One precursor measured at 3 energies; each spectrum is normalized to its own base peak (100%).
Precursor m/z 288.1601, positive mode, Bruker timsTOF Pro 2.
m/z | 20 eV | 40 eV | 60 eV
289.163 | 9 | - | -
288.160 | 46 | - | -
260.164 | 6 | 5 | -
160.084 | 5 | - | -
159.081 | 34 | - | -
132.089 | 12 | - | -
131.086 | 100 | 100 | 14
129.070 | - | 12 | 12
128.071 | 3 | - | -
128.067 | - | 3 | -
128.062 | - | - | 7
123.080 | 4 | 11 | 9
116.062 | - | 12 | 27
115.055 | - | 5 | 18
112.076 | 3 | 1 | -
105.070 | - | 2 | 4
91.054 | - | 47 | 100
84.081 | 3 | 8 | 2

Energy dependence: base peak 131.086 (C10H11+) at low CE -> 91.054 (C7H7+) at high CE.
Adduct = [M+H]+
Fragments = 159.081 C11H11O+; 131.086 C10H11+; 129.070 C10H9+; 116.062 C9H8+; 115.055 C9H7+; 91.054 C7H7+
Formula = C17H21NO3
Smiles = c1(C)ccccc1C1(C(=O)N2CCC(C)(C(=O)O)C2)CC1
Name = 3-methyl-1-[1-(2-methylphenyl)cyclopropanecarbonyl]pyrrolidine-3-carboxylic acid
